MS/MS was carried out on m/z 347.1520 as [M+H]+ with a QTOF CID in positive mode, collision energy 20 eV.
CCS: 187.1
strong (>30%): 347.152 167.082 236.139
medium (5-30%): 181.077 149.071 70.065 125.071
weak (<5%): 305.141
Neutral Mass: 346.1441
Formula: C17H19FN4O3
Diagnostic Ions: 70.065 = pyrrolinium (proline/pyrrolidine immonium)
Rdbe: 10
Smiles: CC(=O)NCc1cc(OC2CCN(C(=O)c3cc(F)c[nH]3)C2)ccn1
